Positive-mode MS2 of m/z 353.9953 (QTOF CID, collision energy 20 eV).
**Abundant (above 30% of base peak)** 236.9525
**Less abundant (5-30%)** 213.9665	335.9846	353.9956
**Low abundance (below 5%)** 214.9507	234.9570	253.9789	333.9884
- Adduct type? [M+H]+
- Mass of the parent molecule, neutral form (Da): 352.9874
- Deduce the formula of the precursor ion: C12H12BrF3NO3+
- Note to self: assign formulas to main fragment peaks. 335.9846 C12H10BrF3NO2+; 236.9525 C8H5BrF3+; 213.9665 C8H6BrFN+
- Ion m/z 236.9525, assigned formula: C8H5BrF3+
- What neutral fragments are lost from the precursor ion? H2O (water) to 335.9846
- Give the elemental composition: C12H11BrF3NO3
- What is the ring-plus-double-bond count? 6
- Functional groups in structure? carboxylic acid, amide, benzene ring, trifluoromethyl, aryl bromide
- In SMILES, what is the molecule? CC(C(=O)O)C(=O)NCc1ccc(Br)cc1C(F)(F)F
